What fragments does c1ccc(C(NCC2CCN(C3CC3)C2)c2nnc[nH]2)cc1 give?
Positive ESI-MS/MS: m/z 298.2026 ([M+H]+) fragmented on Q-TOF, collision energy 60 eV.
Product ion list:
pk 158.0714 54 C9H8N3+
pk 157.0638 8 C9H7N3+
pk 131.0606 100
pk 110.0970 13 C7H12N+
pk 104.0496 30 C7H6N+
pk 103.0544 16 C8H7+
pk 91.0545 39 C7H7+
pk 77.0387 41 C6H5+
Ion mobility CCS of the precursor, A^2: 169.0
